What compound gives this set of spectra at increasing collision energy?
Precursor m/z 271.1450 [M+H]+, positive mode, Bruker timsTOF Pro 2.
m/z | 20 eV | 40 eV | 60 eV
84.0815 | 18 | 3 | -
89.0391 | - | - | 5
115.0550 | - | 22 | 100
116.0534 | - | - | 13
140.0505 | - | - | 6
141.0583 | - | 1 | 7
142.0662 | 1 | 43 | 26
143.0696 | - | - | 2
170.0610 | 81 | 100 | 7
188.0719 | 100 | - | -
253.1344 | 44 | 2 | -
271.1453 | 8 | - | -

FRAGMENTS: 253.1344 C16H17N2O+, 170.0610 C11H8NO+, 142.0662 C10H8N+, 84.0815 C5H10N+
FORMULA: C16H18N2O2
SMILES: c1(C)ccc2cccc(C(=O)N3CCCC3CO)c2n1
NAME: [(2S)-1-(2-methylquinoline-8-carbonyl)pyrrolidin-2-yl]methanol
